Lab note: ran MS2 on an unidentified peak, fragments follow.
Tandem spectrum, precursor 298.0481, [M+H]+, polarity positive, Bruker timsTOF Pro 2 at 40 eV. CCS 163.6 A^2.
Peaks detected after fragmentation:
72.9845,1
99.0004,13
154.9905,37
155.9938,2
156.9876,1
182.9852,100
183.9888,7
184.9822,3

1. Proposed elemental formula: C13H12ClNO5
2. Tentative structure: O=C(O)C1CCCN1C(=O)c1cc(Cl)c2c(c1)OCO2
